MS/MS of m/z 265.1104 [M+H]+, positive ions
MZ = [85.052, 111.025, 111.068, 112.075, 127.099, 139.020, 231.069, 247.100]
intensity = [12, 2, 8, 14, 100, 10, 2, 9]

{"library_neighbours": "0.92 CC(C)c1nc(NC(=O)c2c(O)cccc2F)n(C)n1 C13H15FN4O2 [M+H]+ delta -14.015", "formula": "C12H13FN4O2", "smiles": "CC(C)c1nnc(NC(=O)c2cc(F)ccc2O)[nH]1", "instrument": "Bruker timsTOF Pro 2", "collision_energy": "40 eV", "ccs": "160.8"}
